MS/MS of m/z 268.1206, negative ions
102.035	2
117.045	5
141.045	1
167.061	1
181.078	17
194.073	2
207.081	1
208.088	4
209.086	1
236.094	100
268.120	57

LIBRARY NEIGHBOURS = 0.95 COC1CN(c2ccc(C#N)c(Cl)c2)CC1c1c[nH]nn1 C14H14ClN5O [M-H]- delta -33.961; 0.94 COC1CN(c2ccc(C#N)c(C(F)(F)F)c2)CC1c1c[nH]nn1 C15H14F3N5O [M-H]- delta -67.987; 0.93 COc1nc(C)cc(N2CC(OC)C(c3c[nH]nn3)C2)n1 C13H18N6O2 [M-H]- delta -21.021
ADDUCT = [M-H]-
NEUTRAL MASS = 269.1277
CANDIDATE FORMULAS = C6H17ClFN9 (-0.3 ppm), C14H15N5O (+0.8 ppm), C11H24FNOS2 (-1.7 ppm), C8H20ClN5O3 (+9.0 ppm); 16 CHNOPSFCl formulas within 10 ppm
FORMULA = C14H15N5O
SMILES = n1n[nH]cc1C1CN(c2ccc(C#N)cc2)CC1OC
INSTRUMENT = Bruker timsTOF Pro 2
COLLISION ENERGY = 20 eV
